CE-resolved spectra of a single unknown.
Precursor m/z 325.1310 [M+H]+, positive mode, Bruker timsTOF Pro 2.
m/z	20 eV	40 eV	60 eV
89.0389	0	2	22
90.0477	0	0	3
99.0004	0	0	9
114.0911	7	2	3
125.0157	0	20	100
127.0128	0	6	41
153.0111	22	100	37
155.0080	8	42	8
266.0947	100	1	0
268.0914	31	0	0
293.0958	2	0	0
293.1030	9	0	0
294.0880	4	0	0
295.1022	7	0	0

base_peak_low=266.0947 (C14H17ClNO2+); base_peak_high=125.0157 (C7H6Cl+)
- Best-fit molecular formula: C16H21ClN2O3
- Putative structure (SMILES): CNC(=O)C1(COC)CCCN1C(=O)c1cc(C)cc(Cl)c1
